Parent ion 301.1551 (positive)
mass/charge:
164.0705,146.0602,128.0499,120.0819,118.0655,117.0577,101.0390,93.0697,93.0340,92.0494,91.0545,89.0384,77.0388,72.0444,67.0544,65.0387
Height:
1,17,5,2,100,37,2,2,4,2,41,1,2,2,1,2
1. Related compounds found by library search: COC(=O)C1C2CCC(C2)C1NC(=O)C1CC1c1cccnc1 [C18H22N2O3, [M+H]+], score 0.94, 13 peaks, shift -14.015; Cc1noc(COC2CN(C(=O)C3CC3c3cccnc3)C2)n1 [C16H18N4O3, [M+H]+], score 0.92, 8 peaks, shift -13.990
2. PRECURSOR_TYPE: [M+H]+
3. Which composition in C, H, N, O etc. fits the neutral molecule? C17H20N2O3
4. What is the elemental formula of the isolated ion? C17H21N2O3+
5. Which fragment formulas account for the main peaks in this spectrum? 118.0655 C8H8N+; 117.0577 C8H7N+; 91.0545 C7H7+
6. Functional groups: carboxylic acid, amide, pyridine
7. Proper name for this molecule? (1RS,2SR,3RS,4SR)-3-[(1RS&,2RS&)-2-(pyridin-3-yl)cyclopropaneamido]bicyclo[2.2.1]heptane-2-carboxylic acid
8. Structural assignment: O=C(NC1C2CCC(C2)C1C(=O)O)C1CC1c1cccnc1
9. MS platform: Bruker timsTOF Pro 2
10. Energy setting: 60 eV
11. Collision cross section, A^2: 175.0
